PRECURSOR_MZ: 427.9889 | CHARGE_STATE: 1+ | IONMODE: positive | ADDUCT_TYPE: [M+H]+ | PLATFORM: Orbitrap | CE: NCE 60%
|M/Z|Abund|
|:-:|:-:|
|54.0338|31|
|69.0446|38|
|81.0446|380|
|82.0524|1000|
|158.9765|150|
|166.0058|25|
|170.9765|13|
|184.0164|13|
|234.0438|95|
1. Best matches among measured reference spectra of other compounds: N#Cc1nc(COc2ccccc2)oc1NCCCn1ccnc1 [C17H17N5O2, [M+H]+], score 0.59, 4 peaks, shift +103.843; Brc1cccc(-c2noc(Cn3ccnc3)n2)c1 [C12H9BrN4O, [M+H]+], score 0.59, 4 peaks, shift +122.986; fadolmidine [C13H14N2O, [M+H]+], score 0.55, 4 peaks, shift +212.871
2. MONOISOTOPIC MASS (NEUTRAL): 426.9813
3. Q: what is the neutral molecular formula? C18H13Cl4N3O
4. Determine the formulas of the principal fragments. 158.9765 C7H5Cl2+; 82.0524 C4H6N2+; 81.0446 C4H5N2+
5. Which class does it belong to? Benzene and substituted derivatives / Halobenzenes
6. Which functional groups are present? benzene ring, imidazole, aryl chloride
7. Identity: oxiconazole
8. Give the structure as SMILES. c1(CON=C(Cn2ccnc2)c2ccc(Cl)cc2Cl)ccc(Cl)cc1Cl
